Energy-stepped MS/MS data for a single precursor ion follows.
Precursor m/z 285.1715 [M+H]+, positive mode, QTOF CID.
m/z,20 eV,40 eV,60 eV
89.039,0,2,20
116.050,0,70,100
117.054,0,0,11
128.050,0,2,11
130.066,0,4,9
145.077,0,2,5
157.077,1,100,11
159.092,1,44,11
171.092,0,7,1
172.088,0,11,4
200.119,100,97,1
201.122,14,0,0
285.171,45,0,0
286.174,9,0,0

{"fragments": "200.119 C12H14N3+, 172.088 C10H10N3+, 159.092 C10H11N2+, 157.077 C10H9N2+, 128.050 C9H6N+", "formula": "C16H20N4O", "smiles": "Cc1nc(CN(C)CC(=O)NC2CC2)nc2ccccc12"}
